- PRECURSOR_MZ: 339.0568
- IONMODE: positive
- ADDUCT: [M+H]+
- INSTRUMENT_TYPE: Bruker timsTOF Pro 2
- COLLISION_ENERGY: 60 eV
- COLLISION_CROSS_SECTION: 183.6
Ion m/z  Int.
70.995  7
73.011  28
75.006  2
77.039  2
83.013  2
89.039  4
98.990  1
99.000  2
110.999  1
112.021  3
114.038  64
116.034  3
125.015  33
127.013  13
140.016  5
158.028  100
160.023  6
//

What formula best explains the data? C15H15ClN2O3S. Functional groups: ester; amide; benzene ring; thiazole; aryl chloride. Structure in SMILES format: Cc1nc(C)c(C(=O)OCC(=O)NCc2ccccc2Cl)s1.
